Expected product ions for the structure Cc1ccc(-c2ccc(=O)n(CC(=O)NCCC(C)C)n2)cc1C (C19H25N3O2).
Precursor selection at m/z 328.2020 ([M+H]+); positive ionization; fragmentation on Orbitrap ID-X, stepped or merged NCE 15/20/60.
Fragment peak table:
328.202 9
241.097 100
213.102 37
198.079 10
197.071 2
186.092 3
185.108 15
174.092 3
170.084 3
158.097 5
156.081 4
142.078 3
